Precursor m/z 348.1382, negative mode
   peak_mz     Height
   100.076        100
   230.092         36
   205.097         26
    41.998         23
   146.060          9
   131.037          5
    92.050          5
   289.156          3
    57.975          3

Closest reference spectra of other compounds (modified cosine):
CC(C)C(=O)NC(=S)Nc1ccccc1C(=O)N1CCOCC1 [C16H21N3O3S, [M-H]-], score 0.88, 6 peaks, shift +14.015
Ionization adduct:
[M-H]-
Suggest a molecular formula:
C17H23N3O3S
Any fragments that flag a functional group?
41.998 = cyanate
Compound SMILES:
CC(C)(C)C(=O)NC(=S)Nc1ccc(C(=O)N2CCOCC2)cc1
Instrument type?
Orbitrap ID-X
Which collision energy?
NCE 60%
